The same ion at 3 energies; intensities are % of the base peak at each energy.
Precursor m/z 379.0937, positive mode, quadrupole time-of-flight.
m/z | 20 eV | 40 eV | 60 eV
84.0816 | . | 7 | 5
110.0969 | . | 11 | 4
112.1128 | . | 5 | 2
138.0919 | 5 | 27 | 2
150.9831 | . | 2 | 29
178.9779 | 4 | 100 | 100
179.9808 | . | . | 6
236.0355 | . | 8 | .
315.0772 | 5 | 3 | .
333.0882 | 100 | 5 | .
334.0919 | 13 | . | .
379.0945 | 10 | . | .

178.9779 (C6H2F3OS+) becomes the base peak at high energy, while 333.0882 (C14H16F3N2O2S+) holds that role at low energy.
Which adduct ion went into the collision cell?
[M+H]+
Which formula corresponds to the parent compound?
C15H17F3N2O4S
Best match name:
3-methyl-2-{2-oxo-3-[4-(trifluoromethyl)thiophene-3-amido]pyrrolidin-1-yl}butanoic acid
Connectivity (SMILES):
CC(C)C(C(=O)O)N1CCC(NC(=O)c2cscc2C(F)(F)F)C1=O
